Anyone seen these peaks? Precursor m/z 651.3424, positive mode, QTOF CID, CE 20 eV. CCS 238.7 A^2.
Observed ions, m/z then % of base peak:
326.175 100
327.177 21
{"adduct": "[2M+H]+", "formula": "C20H23NO3", "fragments": "326.175 C20H24NO3+"}
